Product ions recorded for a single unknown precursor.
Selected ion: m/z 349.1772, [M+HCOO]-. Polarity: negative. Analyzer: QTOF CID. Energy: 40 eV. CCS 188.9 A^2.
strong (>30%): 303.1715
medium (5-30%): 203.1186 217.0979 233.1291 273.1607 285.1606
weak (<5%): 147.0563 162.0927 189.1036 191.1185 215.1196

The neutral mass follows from [M+HCOO]- as 349.1772 - 44.9982 = 304.1790 Da.
formula_candidates=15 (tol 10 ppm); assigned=C17H24N2O3; error=+1.0 ppm; rdbe=7
Annotated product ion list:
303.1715 C17H23N2O3-, loss of formic acid from the adduct (CH2O2)
273.1607 C16H21N2O2-, loss of C2H4O3
233.1291 C13H17N2O2-, loss of C5H8O3
217.0979 C12H13N2O2-, loss of C6H12O3
203.1186 C12H15N2O-, loss of C6H10O4
Fragments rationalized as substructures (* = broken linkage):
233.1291 *Nc1cccc(CNC(=O)C2CCOCC2)c1
217.0979 *C(=O)NCc1cccc(NC(=O)C(C)C)c1
All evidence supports C17H24N2O3 with the connectivity CC(C)C(=O)Nc1cccc(CNC(=O)C2CCOCC2)c1.
A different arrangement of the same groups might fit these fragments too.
